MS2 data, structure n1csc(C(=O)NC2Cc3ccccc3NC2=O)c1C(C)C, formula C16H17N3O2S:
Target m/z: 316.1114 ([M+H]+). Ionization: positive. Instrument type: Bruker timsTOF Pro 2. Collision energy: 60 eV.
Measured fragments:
82.0651 13
86.0060 11
91.0547 11
99.0267 25
112.0220 100
113.0298 82
118.0658 24
128.0511 88
Collision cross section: 178.1
